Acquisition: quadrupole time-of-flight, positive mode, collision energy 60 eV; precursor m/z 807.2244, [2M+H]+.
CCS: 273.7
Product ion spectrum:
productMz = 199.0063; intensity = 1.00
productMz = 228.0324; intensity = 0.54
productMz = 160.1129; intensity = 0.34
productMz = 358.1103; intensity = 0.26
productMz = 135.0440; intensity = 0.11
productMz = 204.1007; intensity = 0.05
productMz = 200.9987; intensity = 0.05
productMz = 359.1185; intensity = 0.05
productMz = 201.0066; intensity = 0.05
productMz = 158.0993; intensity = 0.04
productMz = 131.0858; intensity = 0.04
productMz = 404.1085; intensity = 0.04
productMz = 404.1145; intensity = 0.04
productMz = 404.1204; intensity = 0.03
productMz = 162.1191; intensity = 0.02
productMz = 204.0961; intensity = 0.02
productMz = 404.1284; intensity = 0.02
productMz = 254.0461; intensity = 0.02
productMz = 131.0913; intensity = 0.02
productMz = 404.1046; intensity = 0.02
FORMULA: C20H21NO6S
SMILES: c12cc(S(=O)(=O)N3CCC(C(=O)O)(c4ccccc4)CC3)ccc1OCCO2
